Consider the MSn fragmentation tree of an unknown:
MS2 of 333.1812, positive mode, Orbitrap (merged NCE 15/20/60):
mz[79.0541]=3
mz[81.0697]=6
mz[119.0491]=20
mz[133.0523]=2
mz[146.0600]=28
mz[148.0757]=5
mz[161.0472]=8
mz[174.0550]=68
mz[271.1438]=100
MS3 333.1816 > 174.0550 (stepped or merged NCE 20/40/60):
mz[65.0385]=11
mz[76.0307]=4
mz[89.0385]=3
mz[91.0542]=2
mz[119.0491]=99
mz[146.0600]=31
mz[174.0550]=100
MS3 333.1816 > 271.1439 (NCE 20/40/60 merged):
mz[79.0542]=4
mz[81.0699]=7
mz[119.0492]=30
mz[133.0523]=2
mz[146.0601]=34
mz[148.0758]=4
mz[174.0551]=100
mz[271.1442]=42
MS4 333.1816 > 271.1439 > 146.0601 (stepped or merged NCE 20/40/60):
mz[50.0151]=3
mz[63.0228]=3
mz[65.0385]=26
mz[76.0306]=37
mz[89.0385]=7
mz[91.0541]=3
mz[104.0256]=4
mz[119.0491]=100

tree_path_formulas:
C18H25N2O4+ -(C8H17NO2)-> C10H8NO2+
C18H25N2O4+ -(C2H6O2)-> C16H19N2O2+ -(C7H11NO)-> C9H8NO+
Adduct: [M+H]+. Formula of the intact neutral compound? C18H24N2O4. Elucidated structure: COc1ccc2cc(C(=O)NCC3(OCCO)CCCC3)[nH]c2c1. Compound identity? N-((1-(2-hydroxyethoxy)cyclopentyl)methyl)-6-methoxy-1H-indole-2-carboxamide.
